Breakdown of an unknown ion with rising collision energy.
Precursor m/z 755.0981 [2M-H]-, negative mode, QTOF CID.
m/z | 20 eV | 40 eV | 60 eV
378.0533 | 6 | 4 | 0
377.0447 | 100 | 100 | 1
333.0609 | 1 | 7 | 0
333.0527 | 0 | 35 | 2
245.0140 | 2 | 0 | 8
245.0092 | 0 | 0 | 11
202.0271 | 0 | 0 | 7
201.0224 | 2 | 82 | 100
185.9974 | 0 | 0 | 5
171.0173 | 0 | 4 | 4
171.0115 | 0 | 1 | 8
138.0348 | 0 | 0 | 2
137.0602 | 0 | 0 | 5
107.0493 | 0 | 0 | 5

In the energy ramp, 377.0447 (C16H13N2O7S-) starts as the base peak and 201.0224 (C8H9O4S-) ends as it.
Assigned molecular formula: C16H14N2O7S
Canonical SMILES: COc1cc(S(=O)(=O)Nc2cc(C#N)ccc2O)cc(C(=O)O)c1OC
